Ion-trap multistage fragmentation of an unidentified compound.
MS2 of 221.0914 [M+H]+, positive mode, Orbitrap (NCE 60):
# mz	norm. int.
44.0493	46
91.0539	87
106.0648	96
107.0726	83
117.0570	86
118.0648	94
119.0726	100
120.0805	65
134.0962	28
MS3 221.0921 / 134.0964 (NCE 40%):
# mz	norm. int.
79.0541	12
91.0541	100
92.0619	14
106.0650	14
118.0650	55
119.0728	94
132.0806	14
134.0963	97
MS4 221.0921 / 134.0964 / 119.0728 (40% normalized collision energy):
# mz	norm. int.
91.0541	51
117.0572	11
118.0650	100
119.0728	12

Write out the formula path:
C11H13N2O3+, minus C2HNO3 gives C9H12N+, minus CH3 gives C8H9N+
Suggest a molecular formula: C11H12N2O3. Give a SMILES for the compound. C1(=O)NCCN1c1ccc(C(=O)O)cc1C.
